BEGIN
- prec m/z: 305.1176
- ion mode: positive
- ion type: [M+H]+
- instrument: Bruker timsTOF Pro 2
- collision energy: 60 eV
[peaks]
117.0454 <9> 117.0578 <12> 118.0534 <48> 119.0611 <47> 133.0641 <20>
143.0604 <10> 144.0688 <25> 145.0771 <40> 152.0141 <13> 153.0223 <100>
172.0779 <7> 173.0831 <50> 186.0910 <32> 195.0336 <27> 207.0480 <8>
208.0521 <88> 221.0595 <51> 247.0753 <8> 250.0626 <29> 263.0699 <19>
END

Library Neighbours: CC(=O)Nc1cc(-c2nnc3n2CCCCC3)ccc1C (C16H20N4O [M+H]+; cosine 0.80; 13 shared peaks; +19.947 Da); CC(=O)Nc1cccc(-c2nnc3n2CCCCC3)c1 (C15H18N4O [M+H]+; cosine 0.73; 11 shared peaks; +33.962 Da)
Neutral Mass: 304.1091
Formula: C15H17ClN4O
Fragments: 263.0699 C12H12ClN4O+, 250.0626 C11H11ClN4O+, 221.0595 C10H10ClN4+, 173.0831 C9H9N4+, 119.0611 C7H7N2+, 118.0534 C7H6N2+, 117.0578 C8H7N+, 117.0454 C7H5N2+
Name: N-(4-chloro-3-{5H,6H,7H,8H,9H-[1,2,4]triazolo[4,3-a]azepin-3-yl}phenyl)acetamide
Smiles: CC(=O)Nc1ccc(Cl)c(-c2nnc3n2CCCCC3)c1
